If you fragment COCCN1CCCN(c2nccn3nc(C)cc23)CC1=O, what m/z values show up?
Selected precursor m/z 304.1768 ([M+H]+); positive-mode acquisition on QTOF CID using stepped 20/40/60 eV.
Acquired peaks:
pico m/z 84.081, int. 25
pico m/z 88.076, int. 8
pico m/z 102.092, int. 13
pico m/z 114.092, int. 13
pico m/z 116.107, int. 63
pico m/z 161.082, int. 11
pico m/z 175.098, int. 10
pico m/z 304.177, int. 100
CCS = 167.7
